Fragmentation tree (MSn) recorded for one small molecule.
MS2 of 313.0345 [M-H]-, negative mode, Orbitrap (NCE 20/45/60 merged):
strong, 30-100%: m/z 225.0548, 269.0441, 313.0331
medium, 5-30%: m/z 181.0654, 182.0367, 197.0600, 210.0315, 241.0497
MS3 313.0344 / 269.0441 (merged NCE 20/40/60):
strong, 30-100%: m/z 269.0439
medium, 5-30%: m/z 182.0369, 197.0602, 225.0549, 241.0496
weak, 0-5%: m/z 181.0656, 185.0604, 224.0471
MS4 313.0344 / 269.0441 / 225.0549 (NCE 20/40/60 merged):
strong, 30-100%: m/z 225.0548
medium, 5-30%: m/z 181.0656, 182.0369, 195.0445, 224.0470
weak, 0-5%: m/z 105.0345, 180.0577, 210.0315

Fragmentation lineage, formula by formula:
C16H9O7-, minus CO2 gives C15H9O5-, minus CO2 gives C14H9O3-
FORMULA	C16H10O7
NP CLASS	Polyketides > Polycyclic aromatic polyketides > Anthraquinones and anthrones
NAME	Endocrocin
SMILES	Cc1cc2c(c(O)c1C(=O)O)C(=O)c1c(O)cc(O)cc1C2=O
REPORTED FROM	Cortinarius sanguineus, Cortinarius cinnabarinus, among others
